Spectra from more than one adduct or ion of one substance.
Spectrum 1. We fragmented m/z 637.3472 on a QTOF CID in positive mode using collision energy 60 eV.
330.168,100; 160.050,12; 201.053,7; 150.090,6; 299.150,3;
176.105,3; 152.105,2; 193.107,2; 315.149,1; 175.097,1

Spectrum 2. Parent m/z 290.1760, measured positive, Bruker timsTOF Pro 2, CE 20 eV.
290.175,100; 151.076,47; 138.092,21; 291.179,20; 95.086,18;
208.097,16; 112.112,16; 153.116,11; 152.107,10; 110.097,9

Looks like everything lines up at 307.1790 from 637.3472 as [2M+Na]+, 307.1793 from 290.1760 as [M+H-H2O]+ neutral.
{"formula": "C17H25NO4", "fragments": "from the [M+H-H2O]+ precursor, 208.097 C11H14NO3+, 151.076 C9H11O2+, 138.092 C8H12NO+, 112.112 C7H14N+, 95.086 C7H11+", "smiles": "COc1cc(C)ccc1OCC(=O)N1CCCC(C)(O)CC1"}
